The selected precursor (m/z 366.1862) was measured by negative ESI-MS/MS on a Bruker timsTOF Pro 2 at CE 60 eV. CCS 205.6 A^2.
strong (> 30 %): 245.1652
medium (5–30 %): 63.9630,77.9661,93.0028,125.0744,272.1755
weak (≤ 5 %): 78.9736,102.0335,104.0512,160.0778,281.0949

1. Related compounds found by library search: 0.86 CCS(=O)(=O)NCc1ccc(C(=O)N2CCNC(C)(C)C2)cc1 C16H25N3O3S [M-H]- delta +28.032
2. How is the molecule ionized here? [M-H]-
3. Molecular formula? C18H29N3O3S
4. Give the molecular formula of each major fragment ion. 272.1755 C16H22N3O-, 245.1652 C15H21N2O-, 160.0778 C10H10NO-, 104.0512 C7H6N-, 102.0335 C7H4N-, 93.0028 C2H5O2S-, 77.9661 NO2S-, 63.9630 O2S-
5. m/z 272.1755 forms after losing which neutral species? C2H6O2S
6. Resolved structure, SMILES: CCS(=O)(=O)NCc1ccc(C(=O)NC2CN(C(C)C)CC2C)cc1
7. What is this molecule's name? 4-(ethanesulfonamidomethyl)-N-[4-methyl-1-(propan-2-yl)pyrrolidin-3-yl]benzamide
